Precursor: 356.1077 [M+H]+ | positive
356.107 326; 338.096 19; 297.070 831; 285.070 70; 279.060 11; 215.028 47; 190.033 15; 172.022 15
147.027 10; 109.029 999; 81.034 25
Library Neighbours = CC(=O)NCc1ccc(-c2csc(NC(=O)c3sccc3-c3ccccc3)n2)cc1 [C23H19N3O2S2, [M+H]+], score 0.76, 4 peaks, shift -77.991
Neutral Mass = 355.0991
Formula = C18H17N3O3S
Groups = amide; benzene ring; furan; thiazole
Smiles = CC(=O)NCc1ccc(-c2csc(NC(=O)c3occc3C)n2)cc1
Instrument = Bruker timsTOF Pro 2
Collision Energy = 20/40/60 eV combined
